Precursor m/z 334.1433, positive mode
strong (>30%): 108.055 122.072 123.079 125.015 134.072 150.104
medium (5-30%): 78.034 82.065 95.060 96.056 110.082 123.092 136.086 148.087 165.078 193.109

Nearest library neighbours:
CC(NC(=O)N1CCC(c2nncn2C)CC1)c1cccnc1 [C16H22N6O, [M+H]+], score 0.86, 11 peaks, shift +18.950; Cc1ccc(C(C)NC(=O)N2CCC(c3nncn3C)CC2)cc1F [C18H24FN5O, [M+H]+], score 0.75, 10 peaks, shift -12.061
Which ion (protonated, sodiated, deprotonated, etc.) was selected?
[M+H]+
Best-fit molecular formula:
C16H20ClN5O
Main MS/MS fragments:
134.072 C7H8N3+, 125.015 C7H6Cl+, 108.055 C5H6N3+
Which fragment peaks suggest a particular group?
125.015 = chlorobenzyl
Q: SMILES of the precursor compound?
Cn1cnnc1C1CCN(C(=O)NCc2ccccc2Cl)CC1
Instrument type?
Bruker timsTOF Pro 2
CE:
60 eV
CCS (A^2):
171.4
